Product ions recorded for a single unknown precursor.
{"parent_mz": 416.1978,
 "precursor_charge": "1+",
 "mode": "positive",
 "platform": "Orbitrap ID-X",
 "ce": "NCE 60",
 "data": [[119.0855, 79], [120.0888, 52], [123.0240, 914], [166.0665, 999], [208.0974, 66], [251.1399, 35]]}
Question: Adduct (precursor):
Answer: [M+H]+
Question: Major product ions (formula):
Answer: 208.0974 C11H14NO3+, 166.0665 C9H9FNO+, 123.0240 C7H4FO+
Question: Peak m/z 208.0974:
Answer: C11H14NO3+
Question: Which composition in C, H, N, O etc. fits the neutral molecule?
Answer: C22H26FN3O4
Question: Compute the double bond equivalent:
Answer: 11
Question: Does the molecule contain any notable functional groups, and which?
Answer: amide; alcohol; tertiary amine; aniline nitrogen; benzene ring; piperazine; aryl fluoride
Question: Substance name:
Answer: Flesinoxan
Question: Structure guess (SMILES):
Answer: O=C(NCCN1CCN(c2cccc3c2OCC(CO)O3)CC1)c1ccc(F)cc1
